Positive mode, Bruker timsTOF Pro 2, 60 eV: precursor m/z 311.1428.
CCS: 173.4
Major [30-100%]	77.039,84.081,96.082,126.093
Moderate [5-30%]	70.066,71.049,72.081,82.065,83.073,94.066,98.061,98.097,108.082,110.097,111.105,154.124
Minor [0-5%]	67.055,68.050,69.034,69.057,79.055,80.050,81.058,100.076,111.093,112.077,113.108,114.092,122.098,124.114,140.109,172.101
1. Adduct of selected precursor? [M+H]+
2. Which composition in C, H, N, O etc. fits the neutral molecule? C15H22N2O3S
3. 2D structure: O=S(=O)(NC1CCCN(C2CCOC2)C1)c1ccccc1
4. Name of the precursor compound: N-[1-(oxolan-3-yl)piperidin-3-yl]benzenesulfonamide
